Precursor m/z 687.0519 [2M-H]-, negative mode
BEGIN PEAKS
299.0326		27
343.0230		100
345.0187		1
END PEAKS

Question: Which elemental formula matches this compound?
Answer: C16H12N2O3S2
Question: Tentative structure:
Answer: O=C(O)c1cccc(C(=O)NC(c2cccs2)c2cccs2)n1
Question: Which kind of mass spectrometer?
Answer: Bruker timsTOF Pro 2
Question: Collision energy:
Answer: 20 eV
Question: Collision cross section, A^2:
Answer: 242.7
